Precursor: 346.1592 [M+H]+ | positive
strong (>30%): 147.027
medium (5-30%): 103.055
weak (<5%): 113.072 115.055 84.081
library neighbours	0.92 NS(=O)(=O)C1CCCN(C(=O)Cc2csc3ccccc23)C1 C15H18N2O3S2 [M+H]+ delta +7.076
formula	C18H23N3O2S
smiles	CC(=O)N(C)C1CCN(C(=O)NCc2csc3ccccc23)CC1
instrument	Bruker timsTOF Pro 2
collision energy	60 eV
ccs	179.8
